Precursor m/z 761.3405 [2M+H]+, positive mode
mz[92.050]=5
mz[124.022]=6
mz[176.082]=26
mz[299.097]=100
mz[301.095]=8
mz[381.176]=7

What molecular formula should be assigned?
C21H24N4OS
Annotated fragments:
381.176 C21H25N4OS+; 299.097 C15H15N4OS+; 176.082 C9H10N3O+; 124.022 C6H6NS+; 92.050 C6H6N+
In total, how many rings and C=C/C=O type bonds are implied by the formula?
12
Notes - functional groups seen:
methoxy, thioether, benzene ring, pyridine
Assigned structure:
COc1ccc(-c2nnc(SCc3cccnc3)n2C2CCCCC2)cc1
Instrument:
Bruker timsTOF Pro 2
Which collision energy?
60 eV
Collision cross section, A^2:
279.0
